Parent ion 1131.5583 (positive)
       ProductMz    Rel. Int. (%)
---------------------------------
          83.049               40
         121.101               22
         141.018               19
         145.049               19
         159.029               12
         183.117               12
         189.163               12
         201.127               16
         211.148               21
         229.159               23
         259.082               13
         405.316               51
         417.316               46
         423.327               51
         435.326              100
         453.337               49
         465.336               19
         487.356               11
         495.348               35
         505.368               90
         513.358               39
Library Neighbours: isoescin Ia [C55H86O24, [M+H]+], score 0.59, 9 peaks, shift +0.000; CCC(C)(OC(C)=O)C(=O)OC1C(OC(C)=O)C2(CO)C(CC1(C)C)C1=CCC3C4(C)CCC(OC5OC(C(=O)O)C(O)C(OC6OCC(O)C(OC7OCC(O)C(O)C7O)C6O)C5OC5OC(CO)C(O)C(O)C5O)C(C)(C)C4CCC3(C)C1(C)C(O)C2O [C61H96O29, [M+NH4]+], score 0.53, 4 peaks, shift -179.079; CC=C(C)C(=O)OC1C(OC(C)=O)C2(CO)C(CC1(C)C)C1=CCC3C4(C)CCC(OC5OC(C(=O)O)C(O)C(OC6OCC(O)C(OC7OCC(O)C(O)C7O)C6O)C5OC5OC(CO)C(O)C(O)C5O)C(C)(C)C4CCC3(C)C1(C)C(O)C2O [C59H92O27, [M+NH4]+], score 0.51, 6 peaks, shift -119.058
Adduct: [M+H]+
Formula: C55H86O24
Class: Lipids and lipid-like molecules > Prenol lipids > Terpene glycosides
Name: beta-Escin
Smiles: CC=C(C)C(=O)OC1C(OC(C)=O)C2(CO)C(O)CC3(C)C(=CCC4C5(C)CCC(OC6OC(C(=O)O)C(OC7OC(CO)C(O)C(O)C7O)C(O)C6OC6OC(CO)C(O)C(O)C6O)C(C)(CO)C5CCC43C)C2CC1(C)C
Main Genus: Aesculus
Instrument: Orbitrap ID-X
Collision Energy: NCE 20
